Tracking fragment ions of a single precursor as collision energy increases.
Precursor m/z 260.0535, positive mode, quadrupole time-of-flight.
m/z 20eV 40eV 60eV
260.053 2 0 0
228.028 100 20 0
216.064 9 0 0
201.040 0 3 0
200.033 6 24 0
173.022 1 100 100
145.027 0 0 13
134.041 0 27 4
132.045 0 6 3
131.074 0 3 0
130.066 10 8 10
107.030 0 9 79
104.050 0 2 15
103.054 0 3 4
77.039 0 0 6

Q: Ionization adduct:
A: [M+H]+
Q: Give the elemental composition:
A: C11H8F3NO3
Q: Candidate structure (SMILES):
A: COC(=O)c1cc2c(OC(F)(F)F)cccc2[nH]1
Q: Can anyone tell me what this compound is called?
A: methyl 4-(trifluoromethoxy)-1H-indole-2-carboxylate
